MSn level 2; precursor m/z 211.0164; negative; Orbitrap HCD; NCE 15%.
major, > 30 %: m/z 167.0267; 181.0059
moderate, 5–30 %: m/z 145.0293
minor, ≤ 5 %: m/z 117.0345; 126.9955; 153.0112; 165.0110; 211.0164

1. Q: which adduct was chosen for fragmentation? [M-H]-
2. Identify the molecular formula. C10H9ClO3
3. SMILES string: O=C(O)C1CCOc2c(Cl)cccc21
